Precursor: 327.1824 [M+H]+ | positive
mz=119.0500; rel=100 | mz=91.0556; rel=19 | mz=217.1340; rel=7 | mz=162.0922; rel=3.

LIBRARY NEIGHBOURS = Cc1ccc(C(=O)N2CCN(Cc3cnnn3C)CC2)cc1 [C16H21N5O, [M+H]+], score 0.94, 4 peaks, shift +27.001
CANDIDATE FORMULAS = C18H22N4O2 (+2.6 ppm), C13H28FN2O4P (-6.0 ppm), C23H22N2 (-9.7 ppm); 33 CHNOPSFCl formulas within 10 ppm
FORMULA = C18H22N4O2
GROUPS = amide, tertiary amine, benzene ring, piperazine
SMILES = Cc1ccc(C(=O)N2CCN(Cc3nc(C4CC4)no3)CC2)cc1
NAME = 1-[(3-cyclopropyl-1,2,4-oxadiazol-5-yl)methyl]-4-(4-methylbenzoyl)piperazine
INSTRUMENT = Bruker timsTOF Pro 2
COLLISION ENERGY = 40 eV
CCS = 186.4
